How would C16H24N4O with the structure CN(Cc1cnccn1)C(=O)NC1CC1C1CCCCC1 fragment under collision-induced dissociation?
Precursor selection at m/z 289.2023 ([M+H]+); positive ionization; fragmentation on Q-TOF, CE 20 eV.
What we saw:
Intense (above 30% of base peak): 124.088 [C6H10N3+]; 150.067 [C7H8N3O+]. Moderate (5-30%): 93.046 [C5H5N2+]; 289.203 [C16H25N4O+]. Faint (below 5%): 81.045 [C4H5N2+].
CCS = 176.5
